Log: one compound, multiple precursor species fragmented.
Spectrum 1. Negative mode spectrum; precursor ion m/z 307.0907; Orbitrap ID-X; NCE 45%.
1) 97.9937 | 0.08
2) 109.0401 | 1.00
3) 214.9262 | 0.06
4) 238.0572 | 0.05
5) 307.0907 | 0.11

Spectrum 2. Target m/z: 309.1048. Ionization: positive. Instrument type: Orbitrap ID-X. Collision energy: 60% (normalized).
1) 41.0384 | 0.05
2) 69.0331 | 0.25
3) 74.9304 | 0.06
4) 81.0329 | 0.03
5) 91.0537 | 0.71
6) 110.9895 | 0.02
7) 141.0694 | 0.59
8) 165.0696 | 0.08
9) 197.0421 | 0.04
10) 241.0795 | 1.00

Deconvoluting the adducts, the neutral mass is 308.0980 from 307.0907 as [M-H]-; 308.0975 from 309.1048 as [M+H]+.
Question: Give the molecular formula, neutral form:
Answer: C18H16N2OS
Question: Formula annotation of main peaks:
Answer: from the [M-H]- precursor, 238.0572 C14H10N2S-, 97.9937 C3H2N2S-
Question: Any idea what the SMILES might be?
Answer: O=C(Nc1ncc(Cc2cccc3ccccc23)s1)C1CC1
